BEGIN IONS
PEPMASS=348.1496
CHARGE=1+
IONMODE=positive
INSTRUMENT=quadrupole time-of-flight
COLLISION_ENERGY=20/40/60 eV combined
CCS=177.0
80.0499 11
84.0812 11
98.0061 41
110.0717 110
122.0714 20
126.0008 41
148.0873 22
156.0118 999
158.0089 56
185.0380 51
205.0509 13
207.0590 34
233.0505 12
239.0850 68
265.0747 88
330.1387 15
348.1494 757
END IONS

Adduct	[M+H]+
Neutral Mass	347.1416
Precursor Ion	C16H22N5O2S+
Fragments	239.0850 C11H15N2O2S+, 185.0380 C7H9N2O2S+, 156.0118 C6H6NO2S+, 126.0008 C5H4NOS+, 110.0717 C5H8N3+
Formula	C16H21N5O2S
Rdbe	9
Groups	amide, methoxy, aniline nitrogen, piperidine, thiazole
Smiles	COCc1nc(C(=O)N2CCC(Nc3ccc(C)nn3)CC2)cs1
Name	N-{1-[2-(methoxymethyl)-1,3-thiazole-4-carbonyl]piperidin-4-yl}-6-methylpyridazin-3-amine
